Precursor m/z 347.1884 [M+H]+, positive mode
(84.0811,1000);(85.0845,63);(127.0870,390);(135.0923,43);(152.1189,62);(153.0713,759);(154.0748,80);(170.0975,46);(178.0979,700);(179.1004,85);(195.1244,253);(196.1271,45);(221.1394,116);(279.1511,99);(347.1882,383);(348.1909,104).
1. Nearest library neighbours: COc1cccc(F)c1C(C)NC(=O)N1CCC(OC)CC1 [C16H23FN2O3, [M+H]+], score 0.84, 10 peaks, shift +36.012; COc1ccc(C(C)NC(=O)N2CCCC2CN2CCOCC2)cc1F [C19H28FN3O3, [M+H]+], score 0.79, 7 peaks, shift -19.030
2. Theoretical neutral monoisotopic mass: 346.1805
3. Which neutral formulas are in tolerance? C20H27ClN2O (-0.2 ppm), C18H23FN4O2 (+1.8 ppm), C15H29F3O3S (+6.3 ppm), C11H28FN4O5P (+8.6 ppm), C20H26O5 (+9.0 ppm); 46 CHNOPSFCl formulas within 10 ppm
4. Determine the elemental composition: C18H23FN4O2
5. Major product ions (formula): 195.1244 C9H15N4O+, 178.0979 C9H12N3O+, 153.0713 C9H10FO+, 127.0870 C6H11N2O+, 84.0811 C5H10N+
6. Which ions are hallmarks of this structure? 84.0811 = tetrahydropyridinium (piperidine type)
7. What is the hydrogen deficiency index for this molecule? 9
8. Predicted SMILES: C1CCCC(c2cn[nH]c2)N1C(=O)NC(C)c1c(F)cccc1OC
9. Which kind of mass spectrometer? Bruker timsTOF Pro 2
10. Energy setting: 20 eV
11. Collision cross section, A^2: 179.1
